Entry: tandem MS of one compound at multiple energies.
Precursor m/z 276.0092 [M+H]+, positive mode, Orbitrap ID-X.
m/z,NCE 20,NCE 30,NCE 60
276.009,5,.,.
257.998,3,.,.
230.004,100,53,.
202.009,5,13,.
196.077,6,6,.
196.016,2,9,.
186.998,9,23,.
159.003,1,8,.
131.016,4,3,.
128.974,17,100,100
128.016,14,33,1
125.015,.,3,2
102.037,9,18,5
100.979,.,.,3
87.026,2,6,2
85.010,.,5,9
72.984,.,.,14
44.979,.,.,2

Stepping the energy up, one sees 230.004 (C9H9ClNO2S+) lose its lead to 128.974 (C5H2ClO2+).
Fragments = 230.004 C9H9ClNO2S+, 202.009 C8H9ClNOS+, 128.974 C5H2ClO2+, 128.016 C5H6NOS+, 102.037 C4H8NS+, 72.984 C3H2Cl+
Formula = C10H10ClNO4S
Smiles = O=C(NC1(C(=O)O)CCSC1)c1ccc(Cl)o1
